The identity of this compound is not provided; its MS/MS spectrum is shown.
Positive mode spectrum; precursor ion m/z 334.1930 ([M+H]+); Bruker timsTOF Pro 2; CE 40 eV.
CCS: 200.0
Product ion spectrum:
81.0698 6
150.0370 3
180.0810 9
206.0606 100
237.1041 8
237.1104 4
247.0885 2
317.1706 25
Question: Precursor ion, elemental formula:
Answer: C18H25FN3O2+
Question: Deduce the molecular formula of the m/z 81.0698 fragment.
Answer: C6H9+
Question: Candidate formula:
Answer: C18H24FN3O2
Question: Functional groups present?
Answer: amide, lactam, primary amine, benzene ring, aryl fluoride
Question: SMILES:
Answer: CN(C(=O)c1cc(N2CCCC2=O)ccc1F)C1CCC(N)CC1
